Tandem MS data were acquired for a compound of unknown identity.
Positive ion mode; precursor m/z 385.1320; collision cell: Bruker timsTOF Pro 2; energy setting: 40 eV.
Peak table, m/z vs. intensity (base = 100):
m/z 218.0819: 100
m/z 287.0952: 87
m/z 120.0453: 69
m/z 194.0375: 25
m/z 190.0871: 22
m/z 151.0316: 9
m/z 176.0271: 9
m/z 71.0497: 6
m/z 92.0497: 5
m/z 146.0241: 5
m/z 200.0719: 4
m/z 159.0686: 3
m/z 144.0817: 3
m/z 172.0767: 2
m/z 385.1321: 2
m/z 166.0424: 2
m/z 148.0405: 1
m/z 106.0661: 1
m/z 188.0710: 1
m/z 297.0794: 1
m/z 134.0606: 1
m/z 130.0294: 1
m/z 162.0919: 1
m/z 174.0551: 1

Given [M+H]+, one obtains M = 385.1320 - 1.0073 = 384.1247 Da.
Of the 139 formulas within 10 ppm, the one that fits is C21H21ClN2O3 (+1.7 ppm, RDBE 12).
Top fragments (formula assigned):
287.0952 C16H16ClN2O+, loss of C5H6O2
218.0819 C12H12NO3+, loss of C9H10ClN
194.0375 C10H9ClNO+, loss of C11H13NO2
190.0871 C11H12NO2+, loss of C10H10ClNO
176.0271 C10H7ClN+, loss of C11H15NO3
151.0316 C9H8Cl+, loss of C12H14N2O3
120.0453 C7H6NO+, loss of C14H16ClNO2
92.0497 C6H6N+, loss of C15H16ClNO3
71.0497 C4H7O+, loss of C17H15ClN2O2
The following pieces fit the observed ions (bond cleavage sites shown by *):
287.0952 *Nc1cccc(C(=O)N2CCc3cc(Cl)ccc3C2)c1
218.0819 *C(=O)c1cccc(NC(=O)C2CCCO2)c1
194.0375 *C(=O)N1CCc2cc(Cl)ccc2C1
190.0871 *c1cccc(NC(=O)C2CCCO2)c1
These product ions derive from O=C(Nc1cccc(C(=O)N2CCc3cc(Cl)ccc3C2)c1)C1CCCO1, molecular formula C21H21ClN2O3.
